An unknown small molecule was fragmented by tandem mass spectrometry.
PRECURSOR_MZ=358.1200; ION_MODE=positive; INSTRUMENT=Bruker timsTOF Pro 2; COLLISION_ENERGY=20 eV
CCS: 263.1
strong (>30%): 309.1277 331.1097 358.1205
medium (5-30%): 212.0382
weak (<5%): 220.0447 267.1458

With [M+Na]+ as the ion type, we get M = 358.1200 - 22.9892 = 335.1308.
Filtering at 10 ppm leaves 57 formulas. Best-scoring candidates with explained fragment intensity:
C16H21N3O3S +1.2 ppm, 100%
C16H19ClFN5 -1.6 ppm, 100%
C12H21N3O8 -6.2 ppm, 100%
The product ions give C16H21N3O3S and C12H21N3O8 the same support; formula: C16H21N3O3S (+1.2 ppm, RDBE 8).
Explaining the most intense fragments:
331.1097 C15H20N2NaO3S+, loss of hydrogen cyanide (CHN)
309.1277 C15H21N2O3S+, loss of CNNa
212.0382 C9H10NO3S+, loss of C7H11N2Na
Identity: N-{5-[(1-cyano-1-cyclopropylethyl)(methyl)sulfamoyl]-2-methylphenyl}acetamide, C16H21N3O3S, structure C(C)(C#N)(C1CC1)N(C)S(=O)(=O)c1ccc(C)c(NC(C)=O)c1.
